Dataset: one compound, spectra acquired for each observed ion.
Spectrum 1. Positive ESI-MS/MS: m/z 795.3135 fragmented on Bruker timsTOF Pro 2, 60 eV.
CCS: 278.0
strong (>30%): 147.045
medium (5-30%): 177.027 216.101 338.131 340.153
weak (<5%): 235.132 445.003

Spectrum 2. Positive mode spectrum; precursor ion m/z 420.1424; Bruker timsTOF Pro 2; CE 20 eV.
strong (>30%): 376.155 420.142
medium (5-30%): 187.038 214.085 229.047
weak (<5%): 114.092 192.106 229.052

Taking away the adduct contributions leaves 397.1531 from 795.3135 as [2M+H]+; 397.1532 from 420.1424 as [M+Na]+.
FORMULA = C22H23NO6
FRAGMENTS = from the [2M+H]+ precursor, 340.153 C20H22NO4+, 216.101 C13H14NO2+, 147.045 C9H7O2+
SMILES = COc1cc2c(cc1OC)C(CC(=O)O)N(C(=O)c1ccc3c(c1)CCO3)CC2
NAME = 2-[2-(2,3-dihydro-1-benzofuran-5-carbonyl)-6,7-dimethoxy-1,2,3,4-tetrahydroisoquinolin-1-yl]acetic acid
